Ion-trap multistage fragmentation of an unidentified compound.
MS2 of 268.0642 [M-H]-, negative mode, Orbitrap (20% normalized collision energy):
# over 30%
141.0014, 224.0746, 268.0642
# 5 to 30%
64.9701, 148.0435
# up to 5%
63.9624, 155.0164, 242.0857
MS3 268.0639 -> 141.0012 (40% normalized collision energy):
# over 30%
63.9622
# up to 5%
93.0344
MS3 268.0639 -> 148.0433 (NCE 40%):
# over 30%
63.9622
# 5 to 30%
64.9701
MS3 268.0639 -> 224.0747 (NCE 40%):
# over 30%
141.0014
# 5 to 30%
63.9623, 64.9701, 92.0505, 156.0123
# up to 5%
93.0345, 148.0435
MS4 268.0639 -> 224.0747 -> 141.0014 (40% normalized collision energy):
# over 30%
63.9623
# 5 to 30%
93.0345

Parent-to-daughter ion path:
C12H14NO4S- -(C6H9NO2)-> C6H5O2S-
C12H14NO4S- -(C7H4O2)-> C5H10NO2S-
C12H14NO4S- -(CO2)-> C11H14NO2S- -(C5H9N)-> C6H5O2S-
Predicted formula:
C12H15NO4S
Which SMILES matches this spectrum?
O=C(O)c1ccc(S(=O)(=O)N2CCCCC2)cc1
